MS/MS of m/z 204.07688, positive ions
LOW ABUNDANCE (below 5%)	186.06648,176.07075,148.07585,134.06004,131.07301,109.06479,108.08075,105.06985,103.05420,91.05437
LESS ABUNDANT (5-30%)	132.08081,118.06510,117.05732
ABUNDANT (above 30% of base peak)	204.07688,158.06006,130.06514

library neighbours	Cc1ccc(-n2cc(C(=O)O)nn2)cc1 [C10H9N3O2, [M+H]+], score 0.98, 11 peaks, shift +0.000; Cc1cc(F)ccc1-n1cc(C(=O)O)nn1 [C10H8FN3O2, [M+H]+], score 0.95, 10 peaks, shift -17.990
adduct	[M+H]+
neutral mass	203.0695
formula	C10H9N3O2
groups	carboxylic acid; benzene ring
smiles	Cc1cccc(-n2cc(C(=O)O)nn2)c1
name	1-(3-methylphenyl)-1H-1,2,3-triazole-4-carboxylic acid
instrument	Orbitrap ID-X
collision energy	NCE 20
